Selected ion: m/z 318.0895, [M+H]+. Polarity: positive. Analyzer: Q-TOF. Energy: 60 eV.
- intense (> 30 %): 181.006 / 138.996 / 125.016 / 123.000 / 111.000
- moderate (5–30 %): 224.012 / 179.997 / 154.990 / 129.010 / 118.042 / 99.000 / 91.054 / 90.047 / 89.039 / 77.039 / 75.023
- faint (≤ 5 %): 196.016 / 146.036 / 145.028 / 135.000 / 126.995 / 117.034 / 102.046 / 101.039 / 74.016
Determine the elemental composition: C17H16ClNO3
Any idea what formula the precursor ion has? C17H17ClNO3+
Top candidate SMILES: O=C(NC(C1CC1)C1CC1)c1cc(=O)c2cc(Cl)ccc2o1
